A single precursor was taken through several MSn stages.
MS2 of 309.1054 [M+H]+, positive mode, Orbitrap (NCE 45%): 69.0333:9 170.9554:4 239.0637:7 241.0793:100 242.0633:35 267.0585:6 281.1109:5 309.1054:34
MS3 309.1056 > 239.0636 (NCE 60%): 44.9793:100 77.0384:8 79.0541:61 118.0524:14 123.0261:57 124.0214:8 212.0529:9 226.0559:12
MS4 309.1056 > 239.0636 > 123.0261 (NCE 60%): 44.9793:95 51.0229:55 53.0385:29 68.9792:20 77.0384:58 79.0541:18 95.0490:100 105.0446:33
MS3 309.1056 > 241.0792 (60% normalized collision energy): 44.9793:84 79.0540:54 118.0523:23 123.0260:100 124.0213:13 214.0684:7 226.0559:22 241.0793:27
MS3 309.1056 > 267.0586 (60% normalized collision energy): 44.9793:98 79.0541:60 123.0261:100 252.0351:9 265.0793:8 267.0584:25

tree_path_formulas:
C18H17N2OS+ -(C4H6O)-> C14H11N2S+
C18H17N2OS+ -(C4H4O)-> C14H13N2S+
C18H17N2OS+ -(C3H6)-> C15H11N2OS+
1. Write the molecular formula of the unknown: C18H16N2OS
2. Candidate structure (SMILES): Cc1ccc2sc(-c3ccc(NC(=O)C4CC4)cc3)nc2c1
